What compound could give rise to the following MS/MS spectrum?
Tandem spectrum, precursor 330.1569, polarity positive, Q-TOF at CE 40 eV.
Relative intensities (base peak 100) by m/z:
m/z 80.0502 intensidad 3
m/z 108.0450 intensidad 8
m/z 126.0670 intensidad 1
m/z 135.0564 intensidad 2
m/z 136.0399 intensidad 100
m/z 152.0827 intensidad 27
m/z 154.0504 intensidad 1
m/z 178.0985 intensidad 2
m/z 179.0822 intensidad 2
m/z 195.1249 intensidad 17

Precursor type [M+H]+; M(neutral) = 330.1569 - 1.0073 = 329.1496 Da.
Accurate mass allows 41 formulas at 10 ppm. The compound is C16H19N5O3 (+2.5 ppm, 10 rings plus double bonds).
Key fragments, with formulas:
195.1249 C9H15N4O+, loss of C7H5NO2
152.0827 C7H10N3O+, loss of C9H10N2O2
136.0399 C7H6NO2+, loss of C9H14N4O
108.0450 C6H6NO+, loss of C10H14N4O2
Verdict: COc1ccnc(N2CCN(C(=O)c3ccc(C)[nH]c3=O)CC2)n1 (formula C16H19N5O3).
